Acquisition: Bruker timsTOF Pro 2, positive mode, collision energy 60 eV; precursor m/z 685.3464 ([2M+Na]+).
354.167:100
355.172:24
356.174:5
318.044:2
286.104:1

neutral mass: 331.1784
formula: C19H25NO4
precursor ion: C38H50N2NaO8+
fragments: 354.167 C19H25NNaO4+
groups: carboxylic acid; amide; benzene ring; pyrrolidine
smiles: c1ccc(CCC(=O)N2CCC(C(=O)O)C2)cc1OC1CCCC1
name: 1-{3-[3-(cyclopentyloxy)phenyl]propanoyl}pyrrolidine-3-carboxylic acid
